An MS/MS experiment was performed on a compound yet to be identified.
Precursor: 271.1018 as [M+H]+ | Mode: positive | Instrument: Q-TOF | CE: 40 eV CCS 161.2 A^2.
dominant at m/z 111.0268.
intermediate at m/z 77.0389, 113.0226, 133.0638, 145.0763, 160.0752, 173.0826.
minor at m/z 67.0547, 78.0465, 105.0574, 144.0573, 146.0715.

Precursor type [M+H]+; M(neutral) = 271.1018 - 1.0073 = 270.0945 Da.
10 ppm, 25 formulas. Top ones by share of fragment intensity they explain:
C11H15FN4OS -2.0 ppm, 97%
C14H14N4S +2.2 ppm, 96%
C13H19ClN2S -4.5 ppm, 79%
C8H16F2N4O2S -6.2 ppm, 81%
C13H18O4S +7.2 ppm, 80%
Coverage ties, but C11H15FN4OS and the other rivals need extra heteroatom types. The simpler C14H14N4S is right (+2.2 ppm; RDBE 10).
Fragment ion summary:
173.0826 C9H9N4+, loss of C5H6S
160.0752 C8H8N4+, loss of C6H7S
111.0268 C6H7S+, loss of C8H8N4
78.0465 C6H6+, loss of C8H9N4S
77.0389 C6H5+, loss of C8H10N4S; phenyl
Cleavage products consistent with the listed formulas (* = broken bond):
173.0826 *CNc1cccc(-c2nnc[nH]2)c1
160.0752 *Nc1cccc(-c2nnc[nH]2)c1
111.0268 *Cc1ccc(C)s1
78.0465 *c1cccc(*)c1
The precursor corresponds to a C14H14N4S species with structure c1c(NCc2ccc(C)s2)cccc1-c1nnc[nH]1.
